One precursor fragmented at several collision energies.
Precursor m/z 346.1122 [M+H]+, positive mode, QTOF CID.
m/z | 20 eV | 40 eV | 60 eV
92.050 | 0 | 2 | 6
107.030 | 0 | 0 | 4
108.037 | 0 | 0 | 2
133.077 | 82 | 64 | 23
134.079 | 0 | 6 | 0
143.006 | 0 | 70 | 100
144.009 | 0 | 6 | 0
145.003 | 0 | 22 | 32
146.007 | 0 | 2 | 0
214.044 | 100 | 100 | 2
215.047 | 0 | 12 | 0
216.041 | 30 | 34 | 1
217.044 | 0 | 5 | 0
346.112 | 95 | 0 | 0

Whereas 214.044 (C10H10ClFNO+) is the most intense fragment under gentle conditions, 143.006 (C7H5ClF+) prevails under harsh ones.
Empirical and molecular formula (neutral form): C18H17ClFN3O. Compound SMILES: Cc1nc2ccccc2n1CCNC(=O)Cc1c(F)cccc1Cl.
